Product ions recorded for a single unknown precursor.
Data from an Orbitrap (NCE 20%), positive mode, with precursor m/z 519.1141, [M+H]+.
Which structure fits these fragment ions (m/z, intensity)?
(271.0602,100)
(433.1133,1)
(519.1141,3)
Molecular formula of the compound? C24H22O13
Class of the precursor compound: Isoflavonoid O-glycosides
Canonical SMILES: O=C(O)CC(=O)OCC1OC(Oc2cc(O)c3c(=O)c(-c4ccc(O)cc4)coc3c2)C(O)C(O)C1O
Library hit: Malonylgenistin
Occurrence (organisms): Glycine max, Pueraria montana, among others
